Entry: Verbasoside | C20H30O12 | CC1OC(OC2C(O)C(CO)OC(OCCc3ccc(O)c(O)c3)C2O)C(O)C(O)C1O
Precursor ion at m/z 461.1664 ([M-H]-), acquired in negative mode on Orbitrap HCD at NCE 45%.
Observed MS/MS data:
(315.1082) 8
(297.0970) 3
(161.0448) 3
(153.0551) 3
(135.0446) 49
(113.0239) 100
(101.0239) 7
(95.0134) 14
(89.0239) 13
(85.0290) 18
(71.0133) 30
(59.0133) 20
